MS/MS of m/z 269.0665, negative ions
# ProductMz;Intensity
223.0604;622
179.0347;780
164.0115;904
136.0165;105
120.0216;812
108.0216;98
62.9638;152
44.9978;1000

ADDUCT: [M+HCOO]-
NEUTRAL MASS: 224.0685
CANDIDATE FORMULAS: C9H14F2O2S (+0.2 ppm), C11H12O5 (-0.8 ppm), C7H8F4N4 (-0.9 ppm), C6H13ClN4O3 (+3.0 ppm); 5 CHNOPSFCl formulas within 5 ppm
FORMULA: C11H12O5
PRECURSOR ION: C12H13O7-
FRAGMENTS: 164.0115 C8H4O4-; 120.0216 C7H4O2-; 44.9978 CHO2-
CLASS: Benzopyrans / 2-benzopyrans
SMILES: COc1cc(O)c2c(c1)C(O)C(C)OC2=O
INSTRUMENT: Orbitrap ID-X, MSn scans merged into one pseudo-MS2
COLLISION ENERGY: NCE 20/30/40/60 merged
